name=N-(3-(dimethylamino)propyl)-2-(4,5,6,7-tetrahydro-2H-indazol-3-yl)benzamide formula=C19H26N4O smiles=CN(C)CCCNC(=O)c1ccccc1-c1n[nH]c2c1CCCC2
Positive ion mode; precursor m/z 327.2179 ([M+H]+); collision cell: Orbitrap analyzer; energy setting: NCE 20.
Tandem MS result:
dominant [over 30%] | 103.123 [C5H15N2+], 225.102 [C14H13N2O+], 282.160 [C17H20N3O+], 327.217 [C19H27N4O+]
intermediate [5 to 30%] | 86.096 [C5H12N+], 309.207 [C19H25N4+]
minor [up to 5%] | 84.081 [C5H10N+], 86.060 [C4H8NO+]
